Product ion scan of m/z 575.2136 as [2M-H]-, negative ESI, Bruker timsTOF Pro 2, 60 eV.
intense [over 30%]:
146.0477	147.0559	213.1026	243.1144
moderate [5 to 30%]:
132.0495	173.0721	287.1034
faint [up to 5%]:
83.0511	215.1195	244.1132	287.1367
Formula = C15H16N2O4
Smiles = Cc1cccc2nc(N3CC4COCC4(C(=O)O)C3)oc12
